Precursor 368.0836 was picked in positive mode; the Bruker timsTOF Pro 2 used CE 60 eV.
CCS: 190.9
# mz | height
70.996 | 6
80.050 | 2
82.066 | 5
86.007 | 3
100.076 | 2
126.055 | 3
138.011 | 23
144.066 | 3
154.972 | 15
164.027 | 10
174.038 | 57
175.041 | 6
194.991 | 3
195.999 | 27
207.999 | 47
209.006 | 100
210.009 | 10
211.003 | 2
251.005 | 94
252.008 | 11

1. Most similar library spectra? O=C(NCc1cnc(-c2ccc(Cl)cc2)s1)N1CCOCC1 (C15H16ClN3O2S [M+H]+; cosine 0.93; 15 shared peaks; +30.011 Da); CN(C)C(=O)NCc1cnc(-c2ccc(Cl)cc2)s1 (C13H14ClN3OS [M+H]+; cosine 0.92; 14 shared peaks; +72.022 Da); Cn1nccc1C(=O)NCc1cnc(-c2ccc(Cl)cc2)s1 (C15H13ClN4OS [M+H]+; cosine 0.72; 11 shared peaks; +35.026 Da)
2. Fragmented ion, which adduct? [M+H]+
3. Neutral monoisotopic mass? 367.0757
4. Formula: C16H18ClN3O3S
5. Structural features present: alcohol; urea; benzene ring; pyrrolidine; thiazole; aryl chloride
6. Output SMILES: O=C(NCc1cnc(-c2ccc(Cl)cc2)s1)N1CC(O)CC1CO
